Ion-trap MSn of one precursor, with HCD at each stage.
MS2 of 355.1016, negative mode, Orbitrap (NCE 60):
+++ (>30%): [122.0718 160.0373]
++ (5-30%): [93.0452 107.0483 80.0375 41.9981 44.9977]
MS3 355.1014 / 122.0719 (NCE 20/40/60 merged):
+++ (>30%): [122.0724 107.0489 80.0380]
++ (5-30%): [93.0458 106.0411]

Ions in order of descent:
C15H14F3N4O3-, minus C9H6F3NO3 gives C6H8N3-
adduct	[M+HCOO]-
formula	C14H13F3N4O
smiles	O=C(Nc1ccccc1C(F)(F)F)N1CCc2nc[nH]c2C1
name	N-[2-(TRIFLUOROMETHYL)PHENYL]-1H,4H,5H,6H,7H-IMIDAZO[4,5-C]PYRIDINE-5-CARBOXAMIDE
